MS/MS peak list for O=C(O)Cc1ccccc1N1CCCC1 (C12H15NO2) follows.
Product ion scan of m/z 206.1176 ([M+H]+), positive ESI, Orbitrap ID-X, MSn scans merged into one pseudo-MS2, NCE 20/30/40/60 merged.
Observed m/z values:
strong (>30%): 91.054 [C7H7+] 160.112 [C11H14N+] 206.118 [C12H16NO2+]
medium (5-30%): 65.038 117.057 [C8H7N+] 118.065 [C8H8N+] 146.096 [C10H12N+] 158.096 [C11H12N+] 188.107 [C12H14NO+]
weak (<5%): 89.038 [C7H5+] 130.065 [C9H8N+] 146.060 [C9H8NO+] 147.104 [C10H13N+]
